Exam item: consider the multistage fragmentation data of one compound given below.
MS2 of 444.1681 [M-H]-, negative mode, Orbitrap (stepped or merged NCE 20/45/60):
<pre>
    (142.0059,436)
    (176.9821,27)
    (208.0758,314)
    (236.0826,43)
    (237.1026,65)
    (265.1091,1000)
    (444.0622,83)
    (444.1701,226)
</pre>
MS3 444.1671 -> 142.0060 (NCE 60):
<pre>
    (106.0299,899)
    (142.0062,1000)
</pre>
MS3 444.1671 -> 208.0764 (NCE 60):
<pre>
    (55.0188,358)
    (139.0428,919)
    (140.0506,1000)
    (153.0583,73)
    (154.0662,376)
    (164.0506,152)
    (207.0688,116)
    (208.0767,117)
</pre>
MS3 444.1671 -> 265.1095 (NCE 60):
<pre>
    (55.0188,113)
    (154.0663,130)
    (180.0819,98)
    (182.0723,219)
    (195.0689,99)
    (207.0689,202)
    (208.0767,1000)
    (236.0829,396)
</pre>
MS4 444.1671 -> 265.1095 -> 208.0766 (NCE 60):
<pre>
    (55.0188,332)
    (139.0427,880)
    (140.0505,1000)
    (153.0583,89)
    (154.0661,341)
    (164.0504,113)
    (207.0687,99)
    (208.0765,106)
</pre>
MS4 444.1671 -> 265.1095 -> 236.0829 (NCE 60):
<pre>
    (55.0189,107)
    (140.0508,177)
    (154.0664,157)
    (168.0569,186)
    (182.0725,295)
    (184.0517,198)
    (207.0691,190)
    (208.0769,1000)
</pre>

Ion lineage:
C24H22N5O4- -(C9H9NO3)-> C15H13N4O- -(CH3N)-> C14H10N3O-
Molecular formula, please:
C24H23N5O4
Translate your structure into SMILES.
COc1cc(NC(=O)N2CCc3c(nc4cc(-c5ccccc5)[nH]n4c3=O)C2)cc(OC)c1
